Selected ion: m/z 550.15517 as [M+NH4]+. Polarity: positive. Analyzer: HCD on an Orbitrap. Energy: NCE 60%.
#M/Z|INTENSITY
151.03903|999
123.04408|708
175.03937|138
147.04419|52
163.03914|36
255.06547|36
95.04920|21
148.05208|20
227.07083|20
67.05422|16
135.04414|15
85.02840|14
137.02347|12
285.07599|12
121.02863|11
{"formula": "C25H24O13", "fragments": "175.03937 C10H7O3+; 163.03914 C9H7O3+; 151.03903 C8H7O3+; 147.04419 C9H7O2+; 123.04408 C7H7O2+", "class": "Furanoisoflavonoids", "groups": "carboxylic acid; ester; alcohol; glycoside; benzene ring", "name": "(-)-Maackiain-3-O-glucosyl-6''-O-malonate", "smiles": "O=C(O)CC(=O)OCC1OC(Oc2ccc3c(c2)OCC2c4cc5c(cc4OC32)OCO5)C(O)C(O)C1O", "main_family": "Fabaceae"}
